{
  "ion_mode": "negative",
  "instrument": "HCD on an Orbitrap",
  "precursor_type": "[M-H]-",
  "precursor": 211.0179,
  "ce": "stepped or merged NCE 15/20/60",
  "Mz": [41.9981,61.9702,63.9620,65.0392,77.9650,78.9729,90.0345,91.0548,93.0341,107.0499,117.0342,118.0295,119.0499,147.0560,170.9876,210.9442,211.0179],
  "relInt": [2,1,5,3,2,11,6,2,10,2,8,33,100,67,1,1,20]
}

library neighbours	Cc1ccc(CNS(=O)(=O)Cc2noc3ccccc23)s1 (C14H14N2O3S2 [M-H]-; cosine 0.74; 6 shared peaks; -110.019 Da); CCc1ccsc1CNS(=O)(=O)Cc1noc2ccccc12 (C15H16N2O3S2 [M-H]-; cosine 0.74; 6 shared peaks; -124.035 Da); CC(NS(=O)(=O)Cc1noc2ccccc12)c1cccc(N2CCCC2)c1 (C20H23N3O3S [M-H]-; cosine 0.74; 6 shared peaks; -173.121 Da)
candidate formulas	C11H4F4 (+1.2 ppm), C8H8N2O3S (-1.8 ppm), C6H2F2N6O (-3.0 ppm), C8H5F5O (-4.1 ppm); 8 CHNOPSFCl formulas within 5 ppm
formula	C8H8N2O3S
fragments	118.0295 C7H4NO-, 117.0342 C8H5O-, 90.0345 C6H4N-, 78.9729 HNO2S-, 63.9620 O2S-
class	Organoheterocyclic compounds > Benzisoxazoles
groups	sulfonamide; benzene ring
smiles	NS(=O)(=O)Cc1noc2ccccc12
name	zonisamide
